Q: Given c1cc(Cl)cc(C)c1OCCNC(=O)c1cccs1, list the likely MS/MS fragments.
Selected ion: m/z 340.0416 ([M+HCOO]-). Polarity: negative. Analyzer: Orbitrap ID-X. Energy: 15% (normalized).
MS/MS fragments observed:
141.011 (100), 44.998 (91), 294.035 (5)
